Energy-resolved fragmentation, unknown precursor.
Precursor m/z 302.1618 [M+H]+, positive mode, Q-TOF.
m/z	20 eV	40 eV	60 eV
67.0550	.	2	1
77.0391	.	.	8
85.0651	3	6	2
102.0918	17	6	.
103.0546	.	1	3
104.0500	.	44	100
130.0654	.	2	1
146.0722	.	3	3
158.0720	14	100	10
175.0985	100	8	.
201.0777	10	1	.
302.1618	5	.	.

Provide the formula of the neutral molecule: C15H19N5O2
What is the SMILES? O=C(NCc1nc(-c2ccccc2)n[nH]1)NCC1CCCO1
